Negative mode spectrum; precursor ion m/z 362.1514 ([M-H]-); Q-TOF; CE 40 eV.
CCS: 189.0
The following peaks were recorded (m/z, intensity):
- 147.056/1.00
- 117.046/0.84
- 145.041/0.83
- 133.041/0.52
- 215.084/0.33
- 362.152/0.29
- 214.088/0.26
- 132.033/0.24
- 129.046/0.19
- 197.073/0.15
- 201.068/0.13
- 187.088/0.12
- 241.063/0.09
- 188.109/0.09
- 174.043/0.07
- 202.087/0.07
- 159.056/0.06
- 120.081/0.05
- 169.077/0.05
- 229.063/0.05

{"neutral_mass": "363.1583", "formula": "C21H21N3O3", "name": "4-[1-(2-ethylphenyl)-5-oxopyrrolidine-3-carbonyl]-1,2,3,4-tetrahydroquinoxalin-2-one", "smiles": "CCc1ccccc1N1CC(C(=O)N2CC(=O)Nc3ccccc32)CC1=O"}
